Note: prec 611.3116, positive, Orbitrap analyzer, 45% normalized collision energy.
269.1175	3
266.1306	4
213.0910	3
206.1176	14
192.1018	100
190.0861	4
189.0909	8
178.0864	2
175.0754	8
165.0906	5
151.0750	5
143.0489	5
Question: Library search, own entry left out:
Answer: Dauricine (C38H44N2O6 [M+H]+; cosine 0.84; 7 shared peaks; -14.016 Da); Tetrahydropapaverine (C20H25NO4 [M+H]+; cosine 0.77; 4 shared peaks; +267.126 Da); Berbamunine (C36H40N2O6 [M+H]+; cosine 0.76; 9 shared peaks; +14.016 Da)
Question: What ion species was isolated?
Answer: [M+H]+
Question: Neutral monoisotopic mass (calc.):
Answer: 610.3043
Question: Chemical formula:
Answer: C37H42N2O6
Question: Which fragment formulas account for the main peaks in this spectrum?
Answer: 206.1176 C12H16NO2+, 192.1018 C11H14NO2+, 189.0909 C12H13O2+, 175.0754 C11H11O2+, 151.0750 C9H11O2+
Question: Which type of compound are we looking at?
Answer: Isoquinolines and derivatives / Benzylisoquinolines
Question: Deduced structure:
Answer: O(C)c1cc2c(cc1O)C(Cc1ccc(O)c(Oc3ccc(CC4c5cc(OC)c(OC)cc5CCN4C)cc3)c1)N(C)CC2
Question: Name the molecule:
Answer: Daurisoline
Question: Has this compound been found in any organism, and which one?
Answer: Menispermum dauricum, Huberantha nitidissima
